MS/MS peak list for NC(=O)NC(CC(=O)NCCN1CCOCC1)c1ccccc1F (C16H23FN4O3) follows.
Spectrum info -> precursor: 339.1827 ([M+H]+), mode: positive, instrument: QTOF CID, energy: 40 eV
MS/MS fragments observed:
++ [5 to 30%]: 86.0600	114.0917	149.0400	167.0622
+++ [over 30%]: 124.0562	157.0978	172.0764	192.0825
Collision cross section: 176.3
